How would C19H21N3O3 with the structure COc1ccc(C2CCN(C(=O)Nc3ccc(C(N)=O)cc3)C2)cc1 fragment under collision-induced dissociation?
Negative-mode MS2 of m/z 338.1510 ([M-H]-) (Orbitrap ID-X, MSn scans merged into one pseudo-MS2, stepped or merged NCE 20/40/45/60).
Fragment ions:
mz,intensity
338.1512,100
188.0715,6
161.0353,14
135.0562,69
119.0501,35
118.0298,11
117.0459,39
93.0346,3
92.0505,84
90.0349,2
41.9983,22
